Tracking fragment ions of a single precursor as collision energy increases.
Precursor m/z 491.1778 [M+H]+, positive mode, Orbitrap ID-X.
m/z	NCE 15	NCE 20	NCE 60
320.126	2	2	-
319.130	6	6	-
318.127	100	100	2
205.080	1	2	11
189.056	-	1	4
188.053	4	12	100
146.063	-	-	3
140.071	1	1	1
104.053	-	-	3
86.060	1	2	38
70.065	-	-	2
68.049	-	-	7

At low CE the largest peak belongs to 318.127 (C16H20N3O2S+); by high CE, 188.053 (C11H10NS+) is largest.
1. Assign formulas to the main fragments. 318.127 C16H20N3O2S+, 205.080 C11H13N2S+, 188.053 C11H10NS+, 86.060 C4H8NO+
2. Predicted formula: C23H30N4O4S2
3. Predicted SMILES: CC(=O)NC(C(=O)N1CC(O)CC1C(=O)NCc1ccc(-c2scnc2C)cc1)C(C)(C)S
